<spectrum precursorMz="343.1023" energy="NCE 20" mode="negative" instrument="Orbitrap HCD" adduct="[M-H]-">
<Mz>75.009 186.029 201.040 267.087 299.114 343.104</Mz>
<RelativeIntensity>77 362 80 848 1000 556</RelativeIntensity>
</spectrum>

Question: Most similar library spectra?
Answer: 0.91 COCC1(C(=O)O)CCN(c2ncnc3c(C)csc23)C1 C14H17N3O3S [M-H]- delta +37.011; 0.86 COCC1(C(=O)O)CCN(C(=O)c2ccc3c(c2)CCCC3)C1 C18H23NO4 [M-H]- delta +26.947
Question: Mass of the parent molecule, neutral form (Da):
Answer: 344.1096
Question: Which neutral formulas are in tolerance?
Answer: C14H15F3N4O3 (-0.1 ppm), C16H21FO5S (+0.6 ppm), C11H17ClN8O3 (-4.8 ppm); 44 CHNOPSFCl formulas within 5 ppm
Question: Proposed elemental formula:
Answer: C14H15F3N4O3
Question: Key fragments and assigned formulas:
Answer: 299.114 C13H14F3N4O-, 267.087 C12H10F3N4-, 201.040 C7H4F3N4-, 186.029 C7H3F3N3-
Question: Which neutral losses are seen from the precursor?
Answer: CO2 (carbon dioxide) to 299.114
Question: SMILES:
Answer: COCC1(C(=O)O)CCN(c2nccn3nc(C(F)(F)F)cc23)C1
